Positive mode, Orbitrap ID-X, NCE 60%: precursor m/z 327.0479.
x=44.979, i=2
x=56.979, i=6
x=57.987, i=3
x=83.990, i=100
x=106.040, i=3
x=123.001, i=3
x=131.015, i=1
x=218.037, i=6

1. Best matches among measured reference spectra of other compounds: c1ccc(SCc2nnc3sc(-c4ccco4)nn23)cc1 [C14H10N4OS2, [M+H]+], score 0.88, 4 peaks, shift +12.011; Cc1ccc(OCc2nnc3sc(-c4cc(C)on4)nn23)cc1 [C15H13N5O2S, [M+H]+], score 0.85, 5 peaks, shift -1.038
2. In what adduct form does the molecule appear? [M+H]+
3. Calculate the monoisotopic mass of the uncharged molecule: 326.0408
4. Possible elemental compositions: C14H10N6S2 (-0.7 ppm), C8H9F3N6O3S (-0.8 ppm), C8H17F2O7PS (+1.7 ppm), C11H11FN6OS2 (-4.2 ppm); 52 CHNOPSFCl formulas within 5 ppm
5. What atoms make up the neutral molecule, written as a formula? C14H10N6S2
6. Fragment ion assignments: 218.037 C8H6N6S+
7. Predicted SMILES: c1ccc(SCc2nnc3sc(-c4cnccn4)nn23)cc1
